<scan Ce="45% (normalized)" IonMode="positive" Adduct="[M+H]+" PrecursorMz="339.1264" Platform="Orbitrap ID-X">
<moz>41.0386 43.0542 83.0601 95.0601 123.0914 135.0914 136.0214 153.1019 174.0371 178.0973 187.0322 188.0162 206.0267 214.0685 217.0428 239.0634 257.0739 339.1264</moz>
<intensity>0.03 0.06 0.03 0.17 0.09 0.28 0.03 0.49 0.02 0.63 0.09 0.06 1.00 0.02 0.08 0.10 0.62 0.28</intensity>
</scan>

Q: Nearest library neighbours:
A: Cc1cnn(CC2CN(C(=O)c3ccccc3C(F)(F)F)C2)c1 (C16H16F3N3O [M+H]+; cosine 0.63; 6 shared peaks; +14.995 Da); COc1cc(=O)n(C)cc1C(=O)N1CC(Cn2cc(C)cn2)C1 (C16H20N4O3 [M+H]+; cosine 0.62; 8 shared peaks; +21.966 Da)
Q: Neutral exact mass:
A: 338.1201
Q: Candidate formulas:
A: C12H21Cl2FN6 (+0.7 ppm), C16H20FN2O3P (-1.3 ppm), C18H18N4OS (-3.0 ppm), C13H21F2N2O4P (-4.7 ppm); 37 CHNOPSFCl formulas within 5 ppm
Q: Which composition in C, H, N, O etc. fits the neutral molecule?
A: C18H18N4OS
Q: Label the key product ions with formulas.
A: 257.0739 C14H13N2OS+, 239.0634 C14H11N2S+, 178.0973 C9H12N3O+, 135.0914 C8H11N2+, 95.0601 C5H7N2+
Q: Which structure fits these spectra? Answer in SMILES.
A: Cc1cnn(CC2CN(C(=O)c3csc(-c4ccccc4)n3)C2)c1
